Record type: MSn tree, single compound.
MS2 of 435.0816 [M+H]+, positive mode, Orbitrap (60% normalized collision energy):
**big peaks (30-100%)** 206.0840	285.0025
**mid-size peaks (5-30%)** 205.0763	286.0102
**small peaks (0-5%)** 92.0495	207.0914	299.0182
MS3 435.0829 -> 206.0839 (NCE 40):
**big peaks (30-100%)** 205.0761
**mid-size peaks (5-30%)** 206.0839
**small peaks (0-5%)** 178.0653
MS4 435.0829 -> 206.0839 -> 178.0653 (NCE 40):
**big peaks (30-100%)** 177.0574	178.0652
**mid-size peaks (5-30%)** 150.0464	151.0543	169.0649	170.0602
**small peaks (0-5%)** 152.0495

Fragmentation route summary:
C22H20BrN4O+ -(C8H10BrN2O)-> C14H10N2+ -(CH2N)-> C13H8N+
FORMULA: C22H19BrN4O
SMILES: O=C(CCc1c(-c2ccc(Br)cc2)nc2ccccn12)NCc1cccnc1
NAME: 3-[2-(4-BROMOPHENYL)IMIDAZO[1,2-A]PYRIDIN-3-YL]-N-[(PYRIDIN-3-YL)METHYL]PROPANAMIDE
